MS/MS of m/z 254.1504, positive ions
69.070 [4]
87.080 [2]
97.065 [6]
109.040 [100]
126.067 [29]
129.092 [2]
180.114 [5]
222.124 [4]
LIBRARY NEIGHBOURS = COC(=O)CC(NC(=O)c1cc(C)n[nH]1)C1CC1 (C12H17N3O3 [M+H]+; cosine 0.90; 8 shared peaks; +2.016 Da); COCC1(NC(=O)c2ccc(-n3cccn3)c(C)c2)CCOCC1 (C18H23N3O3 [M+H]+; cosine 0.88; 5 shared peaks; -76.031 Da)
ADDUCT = [M+H]+
CANDIDATE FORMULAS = C12H19N3O3 (+1.9 ppm), C10H24NO4P (-4.6 ppm), C12H22ClF2N (+8.8 ppm); 9 CHNOPSFCl formulas within 10 ppm
FORMULA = C12H19N3O3
PRECURSOR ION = C12H20N3O3+
FRAGMENTS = 222.124 C11H16N3O2+, 180.114 C9H14N3O+, 126.067 C5H8N3O+, 109.040 C5H5N2O+, 97.065 C6H9O+, 69.070 C5H9+
NEUTRAL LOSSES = CH4O (methanol) to 222.124
SMILES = O=C(CC(C)(CC)NC(=O)c1cc(C)n[nH]1)OC
NAME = methyl 3-methyl-3-[(3-methyl-1H-pyrazol-5-yl)formamido]pentanoate
INSTRUMENT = Bruker timsTOF Pro 2
COLLISION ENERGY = stepped 20/40/60 eV
CCS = 155.7
